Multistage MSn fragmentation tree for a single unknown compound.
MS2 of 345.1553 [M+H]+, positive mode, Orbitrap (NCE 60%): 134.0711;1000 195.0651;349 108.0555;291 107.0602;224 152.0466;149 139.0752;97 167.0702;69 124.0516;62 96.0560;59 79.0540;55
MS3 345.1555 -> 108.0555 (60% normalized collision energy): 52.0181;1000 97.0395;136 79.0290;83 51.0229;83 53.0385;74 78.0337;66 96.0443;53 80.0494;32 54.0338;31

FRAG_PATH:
C17H21N4O4+ -(C12H15NO4)-> C5H6N3+
FORMULA	C17H20N4O4
SMILES	COc1cc(C(=O)NC2CN(c3cnccn3)C2)cc(OC)c1OC
